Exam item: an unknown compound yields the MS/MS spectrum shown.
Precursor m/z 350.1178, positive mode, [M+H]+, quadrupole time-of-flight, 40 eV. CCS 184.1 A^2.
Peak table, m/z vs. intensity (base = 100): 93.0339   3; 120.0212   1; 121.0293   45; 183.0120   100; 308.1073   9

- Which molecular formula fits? C16H19N3O4S
- Proposed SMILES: Cc1nc(C2CCCN(C(=O)c3ccc(S(C)(=O)=O)cc3)C2)no1
